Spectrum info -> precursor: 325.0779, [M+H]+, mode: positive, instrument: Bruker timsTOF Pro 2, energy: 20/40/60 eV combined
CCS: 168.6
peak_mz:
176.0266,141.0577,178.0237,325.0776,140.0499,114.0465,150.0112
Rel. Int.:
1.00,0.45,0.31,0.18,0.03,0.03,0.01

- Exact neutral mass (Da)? 324.0699
- Formula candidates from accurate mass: C12H18ClFN2O3S (-1.4 ppm), C15H17ClN2O2S (+2.2 ppm), C16H15F2O3P (-6.4 ppm), C10H9FN8O4 (-7.6 ppm); 94 CHNOPSFCl formulas within 10 ppm
- Suggest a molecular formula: C15H17ClN2O2S
- Unsaturation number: 8
- Best-matching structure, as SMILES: CC1CN(Cc2ccc(Cl)c3cccnc23)CCS1(=O)=O
